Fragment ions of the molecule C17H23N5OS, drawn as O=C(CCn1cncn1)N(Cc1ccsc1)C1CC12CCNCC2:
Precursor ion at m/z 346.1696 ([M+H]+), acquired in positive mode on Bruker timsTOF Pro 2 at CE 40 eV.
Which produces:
over 30%: m/z 97.0109
5 to 30%: m/z 108.0811 / 110.0967 / 124.0508 / 165.1390 / 277.1371
up to 5%: m/z 84.0811 / 180.0484 / 193.1334
